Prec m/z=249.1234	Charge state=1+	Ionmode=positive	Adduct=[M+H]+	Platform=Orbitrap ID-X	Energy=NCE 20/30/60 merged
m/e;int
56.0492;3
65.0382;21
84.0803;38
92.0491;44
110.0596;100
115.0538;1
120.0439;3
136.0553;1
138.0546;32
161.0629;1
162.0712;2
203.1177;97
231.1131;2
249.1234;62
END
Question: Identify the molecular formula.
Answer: C13H16N2O3
Question: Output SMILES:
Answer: Cc1cccc(C(=O)N2CCCCC2C(=O)O)n1
